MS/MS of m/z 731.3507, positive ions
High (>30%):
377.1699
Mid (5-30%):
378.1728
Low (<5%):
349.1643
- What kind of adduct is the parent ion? [2M+Na]+
- Suggest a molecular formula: C18H22N6O2
- Key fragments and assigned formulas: 377.1699 C18H22N6NaO2+
- Propose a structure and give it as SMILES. n1c(-c2ccc(C)cc2)nnn1CC(=O)N1CCCC1C(=O)NC1CC1
- Which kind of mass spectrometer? Bruker timsTOF Pro 2
- Collision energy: 20 eV
- Collision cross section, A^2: 260.2
